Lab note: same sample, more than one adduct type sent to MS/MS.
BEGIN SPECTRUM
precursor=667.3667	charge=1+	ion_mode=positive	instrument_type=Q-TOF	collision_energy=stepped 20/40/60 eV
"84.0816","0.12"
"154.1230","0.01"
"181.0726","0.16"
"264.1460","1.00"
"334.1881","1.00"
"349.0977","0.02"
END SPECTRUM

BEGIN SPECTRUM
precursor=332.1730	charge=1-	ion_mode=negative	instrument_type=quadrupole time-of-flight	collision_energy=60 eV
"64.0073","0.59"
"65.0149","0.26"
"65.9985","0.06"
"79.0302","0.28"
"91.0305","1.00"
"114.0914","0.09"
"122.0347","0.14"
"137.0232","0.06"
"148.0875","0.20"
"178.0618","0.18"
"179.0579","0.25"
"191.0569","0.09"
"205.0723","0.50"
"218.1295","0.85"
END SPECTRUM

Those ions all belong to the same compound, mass 333.1797 from 667.3667 as [2M+H]+, 333.1803 from 332.1730 as [M-H]-.
Which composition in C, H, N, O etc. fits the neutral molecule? C16H23N5O3. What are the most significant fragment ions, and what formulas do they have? from the [2M+H]+ precursor, 334.1881 C16H24N5O3+, 264.1460 C12H18N5O2+, 181.0726 C7H9N4O2+, 84.0816 C5H10N+. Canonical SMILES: CC(C)C(=O)N1CCC(Nc2c(C#N)c(=O)n(C)c(=O)n2C)CC1.
